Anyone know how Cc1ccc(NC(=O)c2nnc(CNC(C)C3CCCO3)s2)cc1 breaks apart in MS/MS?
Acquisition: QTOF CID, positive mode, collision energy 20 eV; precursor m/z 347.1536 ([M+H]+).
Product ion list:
m/z         Intensität  Zuordnung
===================================
128.108     1.00        C7H14NO+
84.081      0.07        C5H10N+
347.153     0.07        C17H23N4O2S+
220.054     0.05        C10H10N3OS+
99.081      0.04        C6H11O+
CCS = 194.4
